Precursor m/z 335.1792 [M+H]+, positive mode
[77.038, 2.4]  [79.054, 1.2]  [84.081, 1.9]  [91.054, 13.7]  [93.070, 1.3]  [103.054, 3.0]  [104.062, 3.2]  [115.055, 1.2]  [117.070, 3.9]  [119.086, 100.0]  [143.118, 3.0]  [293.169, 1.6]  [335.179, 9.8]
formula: C18H26N2O2S
precursor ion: C18H27N2O2S+
fragments: 143.118 C7H15N2O+, 119.086 C9H11+, 117.070 C9H9+, 104.062 C8H8+, 91.054 C7H7+
diagnostic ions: 91.054 = benzyl/tropylium; 77.038 = phenyl
smiles: CC(=O)NC1CCCN(C(=O)CSCc2cc(C)ccc2C)C1
instrument: Bruker timsTOF Pro 2
collision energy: stepped 20/40/60 eV
ccs: 172.9
